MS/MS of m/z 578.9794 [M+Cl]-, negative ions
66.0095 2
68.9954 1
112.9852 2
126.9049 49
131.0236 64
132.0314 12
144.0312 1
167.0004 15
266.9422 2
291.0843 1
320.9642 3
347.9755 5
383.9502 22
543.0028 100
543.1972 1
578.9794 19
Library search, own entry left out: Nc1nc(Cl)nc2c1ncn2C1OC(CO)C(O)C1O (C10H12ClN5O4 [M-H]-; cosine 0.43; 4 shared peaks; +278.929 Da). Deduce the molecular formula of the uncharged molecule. C18H18ClIN6O4. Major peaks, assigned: 543.0028 C18H17ClIN6O4-, 167.0004 C5H2ClN5-, 132.0314 C5H2N5-, 131.0236 C5HN5-, 126.9049 I-. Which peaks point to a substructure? 126.9049 = iodide. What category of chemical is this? Nucleosides, nucleotides, and analogues > Purine nucleosides. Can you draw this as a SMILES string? CNC(=O)C1OC(n2cnc3c(NCc4cccc(I)c4)nc(Cl)nc32)C(O)C1O. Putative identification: 2-Cl-IB-Meca. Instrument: Orbitrap ID-X. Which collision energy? stepped or merged NCE 15/20/60.
